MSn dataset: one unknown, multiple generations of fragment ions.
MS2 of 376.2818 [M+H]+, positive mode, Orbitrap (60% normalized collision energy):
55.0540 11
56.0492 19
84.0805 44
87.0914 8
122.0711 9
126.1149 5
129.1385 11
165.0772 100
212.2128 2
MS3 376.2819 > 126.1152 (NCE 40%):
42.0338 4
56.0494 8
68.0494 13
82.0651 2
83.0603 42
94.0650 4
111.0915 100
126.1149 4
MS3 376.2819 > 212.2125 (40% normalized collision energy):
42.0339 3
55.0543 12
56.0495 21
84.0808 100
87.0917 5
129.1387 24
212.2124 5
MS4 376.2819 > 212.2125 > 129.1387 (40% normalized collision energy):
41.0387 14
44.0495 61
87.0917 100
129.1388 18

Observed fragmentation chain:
C19H34N7O+ -(C12H20N5O)-> C7H14N2+
C19H34N7O+ -(C7H8N4O)-> C12H26N3+ -(C5H9N)-> C7H17N2+
FORMULA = C19H33N7O
SMILES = CC(C)N1CCN(C2CCN(C(=O)NC3CCc4ncnn4C3)CC2)CC1
